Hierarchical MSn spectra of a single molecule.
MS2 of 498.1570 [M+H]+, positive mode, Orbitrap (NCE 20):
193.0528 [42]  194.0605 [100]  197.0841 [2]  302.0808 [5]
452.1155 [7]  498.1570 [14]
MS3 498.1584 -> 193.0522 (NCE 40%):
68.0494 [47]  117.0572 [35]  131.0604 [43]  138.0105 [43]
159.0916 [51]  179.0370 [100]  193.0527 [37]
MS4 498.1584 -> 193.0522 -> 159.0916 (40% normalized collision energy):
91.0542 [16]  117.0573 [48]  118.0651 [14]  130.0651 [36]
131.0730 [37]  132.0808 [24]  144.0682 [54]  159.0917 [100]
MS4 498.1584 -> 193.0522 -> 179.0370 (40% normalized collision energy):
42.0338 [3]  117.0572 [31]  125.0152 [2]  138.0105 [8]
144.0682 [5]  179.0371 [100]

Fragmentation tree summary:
C21H29ClN5O5S+ -(C11H19N3O5S)-> C10H10ClN2+ -(CH2)-> C9H8ClN2+
Question: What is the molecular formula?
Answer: C21H28ClN5O5S
Question: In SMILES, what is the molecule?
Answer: CCCn1cc(C(=O)NCC(=O)OCC)c(S(=O)(=O)N2CCN(c3ccccc3Cl)CC2)n1
Question: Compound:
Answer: ETHYL 2-[(3-{[4-(2-CHLOROPHENYL)PIPERAZIN-1-YL]SULFONYL}-1-PROPYL-1H-PYRAZOL-4-YL)FORMAMIDO]ACETATE
